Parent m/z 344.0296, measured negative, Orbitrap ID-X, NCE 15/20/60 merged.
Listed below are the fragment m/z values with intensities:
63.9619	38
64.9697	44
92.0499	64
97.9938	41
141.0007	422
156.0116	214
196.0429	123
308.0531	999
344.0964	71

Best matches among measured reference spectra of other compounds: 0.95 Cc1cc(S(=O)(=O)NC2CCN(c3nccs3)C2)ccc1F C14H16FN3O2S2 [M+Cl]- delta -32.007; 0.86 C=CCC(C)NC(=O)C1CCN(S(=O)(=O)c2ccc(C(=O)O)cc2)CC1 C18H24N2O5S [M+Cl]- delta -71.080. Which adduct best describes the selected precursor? [M+Cl]-. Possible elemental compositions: C13H15N3O2S2 (-1.2 ppm), C12H15Cl2F2N3 (-2.9 ppm), C21H11NS (-3.3 ppm), C10H16NO8P (-3.7 ppm), C7H12ClF4N5O2 (-4.4 ppm); 36 CHNOPSFCl formulas within 5 ppm. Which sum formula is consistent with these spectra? C13H15N3O2S2. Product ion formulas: 308.0531 C13H14N3O2S2-; 196.0429 C9H10NO2S-; 97.9938 C3H2N2S-; 64.9697 HO2S-; 63.9619 O2S-. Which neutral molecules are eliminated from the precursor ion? ClH (hydrogen chloride) to 308.0531. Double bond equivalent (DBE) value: 8. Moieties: sulfonamide; benzene ring; pyrrolidine; thiazole. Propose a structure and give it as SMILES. O=S(=O)(NC1CCN(c2nccs2)C1)c1ccccc1.
